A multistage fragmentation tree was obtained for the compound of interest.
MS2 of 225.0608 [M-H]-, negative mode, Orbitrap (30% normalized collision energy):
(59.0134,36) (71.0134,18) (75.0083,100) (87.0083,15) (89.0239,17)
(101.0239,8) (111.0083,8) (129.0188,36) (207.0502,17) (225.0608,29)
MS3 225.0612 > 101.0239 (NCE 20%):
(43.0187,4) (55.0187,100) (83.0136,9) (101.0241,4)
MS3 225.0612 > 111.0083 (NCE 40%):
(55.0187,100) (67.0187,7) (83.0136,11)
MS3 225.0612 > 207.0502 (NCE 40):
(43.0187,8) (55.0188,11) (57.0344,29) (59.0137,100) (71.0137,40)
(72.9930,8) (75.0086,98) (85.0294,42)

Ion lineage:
C7H13O8- -(C3H8O5)-> C4H5O3-
C7H13O8- -(C2H10O5)-> C5H3O3-
C7H13O8- -(H2O)-> C7H11O7-
What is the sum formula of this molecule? C7H14O8. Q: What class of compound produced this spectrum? Carbohydrates and carbohydrate conjugates. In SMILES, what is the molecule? O=C(O)C(O)C(O)C(O)C(O)C(O)CO. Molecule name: Glucoheptonic acid.
